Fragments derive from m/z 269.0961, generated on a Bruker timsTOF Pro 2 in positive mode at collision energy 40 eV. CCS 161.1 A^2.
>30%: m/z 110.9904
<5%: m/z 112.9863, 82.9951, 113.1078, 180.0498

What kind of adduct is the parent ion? [M+H]+. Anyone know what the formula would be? C12H16N2O3S. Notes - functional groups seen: carboxylic acid; amide; tertiary amine; piperazine; thiophene. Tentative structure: CC(C(=O)O)N1CCN(C(=O)c2cccs2)CC1.
